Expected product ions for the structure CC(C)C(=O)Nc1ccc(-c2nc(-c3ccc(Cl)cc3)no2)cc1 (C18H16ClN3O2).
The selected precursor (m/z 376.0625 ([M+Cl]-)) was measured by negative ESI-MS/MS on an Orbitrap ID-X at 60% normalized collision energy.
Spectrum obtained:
strong (>30%): 269.0351 133.0400 41.9980 203.0815 151.0059
medium (5-30%): 261.0536
